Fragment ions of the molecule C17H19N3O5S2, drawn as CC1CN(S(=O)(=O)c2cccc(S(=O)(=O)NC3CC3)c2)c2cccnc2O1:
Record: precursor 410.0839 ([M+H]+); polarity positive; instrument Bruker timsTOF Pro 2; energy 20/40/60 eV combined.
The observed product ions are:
MAJOR, above 30% of base peak: [95.0367, 150.0793, 410.0845]
MODERATE, 5-30%: [94.0288, 109.0524, 120.0447, 121.0409, 123.0668, 133.0763, 149.0715]
MINOR, below 5%: [67.0416, 80.0495, 108.0445, 122.0601]
